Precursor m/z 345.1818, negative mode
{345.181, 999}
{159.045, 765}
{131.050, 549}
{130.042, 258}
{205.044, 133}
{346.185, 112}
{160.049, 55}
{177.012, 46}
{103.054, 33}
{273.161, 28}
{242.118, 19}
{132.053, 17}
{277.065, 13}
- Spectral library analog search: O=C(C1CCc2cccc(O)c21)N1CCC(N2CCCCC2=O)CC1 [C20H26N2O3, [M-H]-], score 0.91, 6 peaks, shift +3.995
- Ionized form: [M-H]-
- Candidate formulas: C19H26N2O4 (-0.5 ppm), C16H30ClF3O2 (+1.3 ppm), C14H26F4N2O3 (+3.2 ppm), C17H31O5P (-5.3 ppm); 39 CHNOPSFCl formulas within 10 ppm
- Suggest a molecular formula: C19H26N2O4
- Assigned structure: CCOC(=O)N(C)C1CCN(C(=O)C2CCc3cccc(O)c32)CC1
- Instrument: Bruker timsTOF Pro 2
- Which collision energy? 20/40/60 eV combined
- CCS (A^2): 199.3
